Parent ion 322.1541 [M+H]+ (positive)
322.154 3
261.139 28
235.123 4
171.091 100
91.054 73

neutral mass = 321.1477
formula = C19H19N3O2
smiles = CC(NC(=O)OCc1ccccc1)c1ncc(-c2ccccc2)[nH]1
instrument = Orbitrap ID-X
collision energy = NCE 30
